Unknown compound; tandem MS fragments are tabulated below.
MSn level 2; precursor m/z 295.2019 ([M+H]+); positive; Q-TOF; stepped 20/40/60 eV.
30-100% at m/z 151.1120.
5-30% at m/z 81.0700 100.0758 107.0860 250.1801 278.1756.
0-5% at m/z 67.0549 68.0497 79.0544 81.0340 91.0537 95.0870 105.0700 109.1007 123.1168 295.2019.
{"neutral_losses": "H3N (ammonia) to 278.1756; CH3NO (formamide (or NH3 + CO)) to 250.1801", "formula": "C16H26N2O3", "smiles": "COC1CC(C(N)=O)N(C(=O)C=C2CCC(C)(C)CC2)C1"}
